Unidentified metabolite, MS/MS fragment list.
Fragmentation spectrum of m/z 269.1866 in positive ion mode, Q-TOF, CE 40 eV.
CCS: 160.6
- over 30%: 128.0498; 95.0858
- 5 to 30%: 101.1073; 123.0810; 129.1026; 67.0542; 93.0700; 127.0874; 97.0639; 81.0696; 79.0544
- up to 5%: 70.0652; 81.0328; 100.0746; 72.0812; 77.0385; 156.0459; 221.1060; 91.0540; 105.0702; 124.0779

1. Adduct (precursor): [M+H]+
2. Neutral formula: C14H24N2O3
3. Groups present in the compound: amide, lactam, alcohol
4. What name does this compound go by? 4-(2-cyclohexyl-2-hydroxyacetyl)-1-methyl-1,4-diazepan-2-one
5. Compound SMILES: CN1CCCN(C(=O)C(O)C2CCCCC2)CC1=O
